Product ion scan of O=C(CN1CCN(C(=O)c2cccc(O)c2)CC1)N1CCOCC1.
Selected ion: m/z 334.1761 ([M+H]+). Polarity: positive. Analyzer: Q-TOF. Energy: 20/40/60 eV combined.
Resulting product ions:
334.1770 100
121.0292 98
219.1137 95
93.0344 27
164.0714 11
190.0866 4
Collision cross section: 186.7
